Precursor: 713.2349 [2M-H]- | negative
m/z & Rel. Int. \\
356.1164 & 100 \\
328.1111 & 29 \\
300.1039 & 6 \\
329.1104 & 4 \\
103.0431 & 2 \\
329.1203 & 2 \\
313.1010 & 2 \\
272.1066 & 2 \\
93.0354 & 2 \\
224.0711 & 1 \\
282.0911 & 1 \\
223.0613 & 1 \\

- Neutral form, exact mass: 357.1226
- Anyone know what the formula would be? C20H15N5O2
- Identify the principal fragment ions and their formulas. 356.1164 C20H14N5O2-
- Connectivity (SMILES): c1(Oc2cccc(C(=O)Nc3cccc(-c4nnn[nH]4)c3)c2)ccccc1
- Which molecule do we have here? 3-phenoxy-N-[3-(1H-1,2,3,4-tetrazol-5-yl)phenyl]benzamide
- MS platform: Bruker timsTOF Pro 2
- CE: stepped 20/40/60 eV
- CCS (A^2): 277.4
